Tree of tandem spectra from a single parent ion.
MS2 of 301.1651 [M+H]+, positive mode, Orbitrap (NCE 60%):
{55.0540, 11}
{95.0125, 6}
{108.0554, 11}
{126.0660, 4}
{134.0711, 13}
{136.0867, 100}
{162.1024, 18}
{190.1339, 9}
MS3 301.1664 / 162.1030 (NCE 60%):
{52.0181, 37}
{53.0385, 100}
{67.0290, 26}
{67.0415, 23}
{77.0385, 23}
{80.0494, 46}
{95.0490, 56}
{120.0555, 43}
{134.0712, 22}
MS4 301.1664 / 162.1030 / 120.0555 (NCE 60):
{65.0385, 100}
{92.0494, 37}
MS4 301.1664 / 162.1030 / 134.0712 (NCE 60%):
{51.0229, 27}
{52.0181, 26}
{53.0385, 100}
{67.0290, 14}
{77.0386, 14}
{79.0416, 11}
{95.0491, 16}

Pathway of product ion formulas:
C16H21N4O2+, minus C7H9NO2 gives C9H12N3+, minus C3H6 gives C6H6N3+
C16H21N4O2+, minus C7H9NO2 gives C9H12N3+, minus C2H4 gives C7H8N3+
FORMULA: C16H20N4O2
SMILES: C1CN(c2cc(C3CC3)[nH]n2)CCC1NC(=O)c1ccco1
